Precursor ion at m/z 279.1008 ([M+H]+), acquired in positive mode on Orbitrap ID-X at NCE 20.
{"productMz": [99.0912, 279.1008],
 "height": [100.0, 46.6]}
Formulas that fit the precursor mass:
C13H15ClN4O (+0.3 ppm), C6H14F4N6S (-0.6 ppm), C16H16F2S (-2.0 ppm), C10H16ClFN4O2 (-3.8 ppm), C8H15ClF4N4 (+5.0 ppm); 17 CHNOPSFCl formulas within 5 ppm
Chemical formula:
C13H15ClN4O
Main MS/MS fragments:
99.0912 C5H11N2+
Suggested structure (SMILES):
O=c1nc(CN2CCNCC2)[nH]c2ccc(Cl)cc12
Chemical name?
6-chloro-2-[(piperazin-1-yl)methyl]-3,4-dihydroquinazolin-4-one
